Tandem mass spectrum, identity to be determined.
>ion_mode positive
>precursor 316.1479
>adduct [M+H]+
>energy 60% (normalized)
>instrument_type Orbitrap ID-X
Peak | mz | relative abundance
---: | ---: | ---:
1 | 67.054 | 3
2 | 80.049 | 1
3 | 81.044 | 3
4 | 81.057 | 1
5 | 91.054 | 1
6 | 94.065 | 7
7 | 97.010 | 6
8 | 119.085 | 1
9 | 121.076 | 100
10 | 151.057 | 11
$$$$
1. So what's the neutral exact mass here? 315.1405
2. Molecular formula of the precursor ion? C17H22N3OS+
3. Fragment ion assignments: 151.057 C9H11S+, 121.076 C7H9N2+, 97.010 C5H5S+, 94.065 C6H8N+, 67.054 C5H7+
4. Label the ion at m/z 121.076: C7H9N2+
5. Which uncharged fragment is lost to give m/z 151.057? C8H11N3O
6. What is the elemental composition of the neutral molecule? C17H21N3OS
7. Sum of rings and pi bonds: 9
8. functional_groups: amide, thiophene, pyrazole
9. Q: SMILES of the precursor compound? O=C(NC1CCn2nccc2C1)C1(c2cccs2)CCCC1
